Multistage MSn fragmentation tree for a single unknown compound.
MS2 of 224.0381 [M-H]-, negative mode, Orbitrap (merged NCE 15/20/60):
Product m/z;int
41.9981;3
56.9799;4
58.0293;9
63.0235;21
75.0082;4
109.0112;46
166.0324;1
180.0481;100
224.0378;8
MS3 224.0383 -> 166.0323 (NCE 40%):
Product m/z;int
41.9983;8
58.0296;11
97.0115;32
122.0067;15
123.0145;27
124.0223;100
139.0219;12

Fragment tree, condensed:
C10H10NO3S- -(C2H2O2)-> C8H8NOS-
Formula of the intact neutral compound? C10H11NO3S
Structure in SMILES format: CC(=O)N1CCc2sc(C(=O)O)cc2C1
